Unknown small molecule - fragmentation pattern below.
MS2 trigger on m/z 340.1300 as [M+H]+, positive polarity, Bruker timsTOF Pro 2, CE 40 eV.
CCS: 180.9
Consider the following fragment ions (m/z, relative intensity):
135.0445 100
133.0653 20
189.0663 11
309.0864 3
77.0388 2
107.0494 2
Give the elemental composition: C18H17N3O4
Molecular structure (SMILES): CNC(=O)c1cccc(OCc2nnc(-c3ccc(OC)cc3)o2)c1
